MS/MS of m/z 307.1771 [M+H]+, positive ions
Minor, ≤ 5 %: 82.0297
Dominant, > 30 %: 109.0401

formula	C15H22N4O3
fragments	109.0401 C5H5N2O+; 82.0297 C4H4NO+
rdbe	7
smiles	Cn1cc(C(=O)NC2CCN(C(=O)OCC3CC3)CC2)cn1
instrument	Bruker timsTOF Pro 2
collision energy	60 eV
ccs	264.1
